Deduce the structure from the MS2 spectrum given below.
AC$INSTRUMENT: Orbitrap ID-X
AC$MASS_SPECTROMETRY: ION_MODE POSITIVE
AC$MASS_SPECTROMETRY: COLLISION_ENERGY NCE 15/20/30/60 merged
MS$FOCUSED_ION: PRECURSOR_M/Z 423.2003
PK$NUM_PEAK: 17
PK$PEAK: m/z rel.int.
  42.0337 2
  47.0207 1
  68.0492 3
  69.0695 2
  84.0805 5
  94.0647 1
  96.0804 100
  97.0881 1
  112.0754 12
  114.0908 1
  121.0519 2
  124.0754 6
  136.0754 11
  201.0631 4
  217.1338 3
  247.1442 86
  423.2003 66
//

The [M+H]+ assignment implies a neutral mass of 423.2003 - 1.0073 = 422.1930 Da.
Formula: C21H25F3N4O2, +0.1 ppm, RDBE 10 (one of 67 candidates at 5 ppm).
Which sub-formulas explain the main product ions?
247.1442 C14H19N2O2+, loss of C7H7F3N2
201.0631 C9H8F3N2+, loss of C12H18N2O2
136.0754 C8H10NO+, loss of C13H16F3N3O
124.0754 C7H10NO+, loss of C14H16F3N3O
112.0754 C6H10NO+, loss of C15H16F3N3O
96.0804 C6H10N+, loss of C15H16F3N3O2
84.0805 C5H10N+, loss of C16H16F3N3O2; tetrahydropyridinium (piperidine type)
Substructure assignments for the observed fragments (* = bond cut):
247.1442 *C1CCCN(CC(=O)Nc2ccccc2OC)C1
136.0754 *CC(=O)Nc1ccccc1*
124.0754 *Nc1ccccc1OC
96.0804 *CN1CCCC(*)C1
The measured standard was N-(2-methoxyphenyl)-2-(3-{methyl[3-(trifluoromethyl)pyridin-2-yl]amino}piperidin-1-yl)acetamide (C21H25F3N4O2), SMILES O=C(CN1CCCC(N(C)c2ncccc2C(F)(F)F)C1)Nc1ccccc1OC.
